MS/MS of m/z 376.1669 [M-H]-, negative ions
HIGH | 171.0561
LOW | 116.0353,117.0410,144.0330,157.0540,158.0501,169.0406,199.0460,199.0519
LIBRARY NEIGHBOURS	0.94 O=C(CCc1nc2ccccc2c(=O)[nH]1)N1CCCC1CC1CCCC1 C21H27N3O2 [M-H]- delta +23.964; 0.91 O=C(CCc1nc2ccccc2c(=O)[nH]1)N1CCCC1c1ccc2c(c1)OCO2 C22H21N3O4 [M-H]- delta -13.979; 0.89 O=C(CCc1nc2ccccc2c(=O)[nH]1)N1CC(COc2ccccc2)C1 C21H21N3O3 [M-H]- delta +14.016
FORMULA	C22H23N3O3
SMILES	COc1cccc(C2CCCN2C(=O)CCc2nc3ccccc3c(=O)[nH]2)c1
INSTRUMENT	Bruker timsTOF Pro 2
COLLISION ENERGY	60 eV
CCS	189.1
